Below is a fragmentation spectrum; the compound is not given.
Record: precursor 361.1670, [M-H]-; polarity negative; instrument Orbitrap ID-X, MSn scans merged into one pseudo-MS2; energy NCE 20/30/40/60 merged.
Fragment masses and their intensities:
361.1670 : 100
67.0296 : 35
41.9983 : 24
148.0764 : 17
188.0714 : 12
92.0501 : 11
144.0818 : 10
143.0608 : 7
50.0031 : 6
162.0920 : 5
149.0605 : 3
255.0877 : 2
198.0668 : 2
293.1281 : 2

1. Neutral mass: 362.1743
2. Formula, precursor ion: C21H21N4O2-
3. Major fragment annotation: 188.0714 C11H10NO2-; 148.0764 C9H10NO-; 144.0818 C10H10N-; 67.0296 C3H3N2-; 41.9983 CNO-
4. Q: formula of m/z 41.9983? CNO-
5. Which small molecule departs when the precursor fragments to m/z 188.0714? C10H11N3
6. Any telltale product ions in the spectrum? 41.9983 = cyanate
7. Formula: C21H22N4O2
8. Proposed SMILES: Cc1cc(C)cc(C(=O)NCC(=O)NCc2ccccc2-n2ccnc2)c1
